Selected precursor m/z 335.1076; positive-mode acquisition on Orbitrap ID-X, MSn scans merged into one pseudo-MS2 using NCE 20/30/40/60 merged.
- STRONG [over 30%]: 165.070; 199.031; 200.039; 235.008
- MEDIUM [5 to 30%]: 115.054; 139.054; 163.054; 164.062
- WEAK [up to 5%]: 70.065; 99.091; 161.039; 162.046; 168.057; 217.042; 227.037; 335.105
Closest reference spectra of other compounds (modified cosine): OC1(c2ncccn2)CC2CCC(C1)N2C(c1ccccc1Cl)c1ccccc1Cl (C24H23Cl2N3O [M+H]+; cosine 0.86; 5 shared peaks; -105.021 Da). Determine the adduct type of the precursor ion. [M+H]+. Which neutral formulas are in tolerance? C18H20Cl2N2 (-0.1 ppm), C8H14F4N6O4 (-2.8 ppm), C24H14O2 (+2.8 ppm), C14H21ClFN2O2P (-3.0 ppm), C16H18N2O4S (+4.8 ppm); 44 CHNOPSFCl formulas within 5 ppm. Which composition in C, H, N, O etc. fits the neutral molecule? C18H20Cl2N2. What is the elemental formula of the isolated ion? C18H21Cl2N2+. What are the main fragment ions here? 235.008 C13H9Cl2+, 200.039 C13H9Cl+, 165.070 C13H9+. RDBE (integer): 9. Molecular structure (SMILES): CN1CCN(C(c2cccc(Cl)c2)c2ccccc2Cl)CC1.
